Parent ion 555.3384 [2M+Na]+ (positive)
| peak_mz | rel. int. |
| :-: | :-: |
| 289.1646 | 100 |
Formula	C13H22N4O2
Rdbe	5
Instrument	Bruker timsTOF Pro 2
Collision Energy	20/40/60 eV combined
Ccs	234.8
